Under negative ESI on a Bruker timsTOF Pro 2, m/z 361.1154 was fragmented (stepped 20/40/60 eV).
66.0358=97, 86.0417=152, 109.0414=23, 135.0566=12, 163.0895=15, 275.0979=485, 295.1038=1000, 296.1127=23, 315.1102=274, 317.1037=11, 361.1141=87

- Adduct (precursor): [M+HCOO]-
- Formula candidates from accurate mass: C13H18F2N4OS (+0.8 ppm), C10H19F3N4O2S (-2.8 ppm), C10H17ClN8O2 (+2.8 ppm), C15H17ClN6 (-9.9 ppm); 51 CHNOPSFCl formulas within 10 ppm
- Molecular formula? C13H18F2N4OS
- Characteristic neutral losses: CH2O2 (formic acid from the adduct) to 315.1102
- What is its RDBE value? 6
- Candidate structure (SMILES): O=C(NC1CCN(c2nccs2)CC1)NC1CC(F)(F)C1
- Name: 3-(3,3-difluorocyclobutyl)-1-[1-(1,3-thiazol-2-yl)piperidin-4-yl]urea
